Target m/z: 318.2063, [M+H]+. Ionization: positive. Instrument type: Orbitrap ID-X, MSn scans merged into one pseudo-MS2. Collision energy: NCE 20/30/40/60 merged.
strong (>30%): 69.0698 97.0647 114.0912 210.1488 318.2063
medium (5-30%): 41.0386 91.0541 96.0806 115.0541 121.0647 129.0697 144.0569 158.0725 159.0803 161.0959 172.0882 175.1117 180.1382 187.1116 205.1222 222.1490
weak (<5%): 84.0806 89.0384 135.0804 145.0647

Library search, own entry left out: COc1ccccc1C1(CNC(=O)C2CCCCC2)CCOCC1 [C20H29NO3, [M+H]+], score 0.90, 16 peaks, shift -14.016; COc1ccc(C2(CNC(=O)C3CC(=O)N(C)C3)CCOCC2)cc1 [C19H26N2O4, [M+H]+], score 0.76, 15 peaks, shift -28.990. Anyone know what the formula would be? C19H27NO3. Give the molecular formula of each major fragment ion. 210.1488 C12H20NO2+, 114.0912 C6H12NO+, 69.0698 C5H9+. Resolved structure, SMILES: COc1ccccc1C1(CNC(=O)C2CCCC2)CCOCC1.
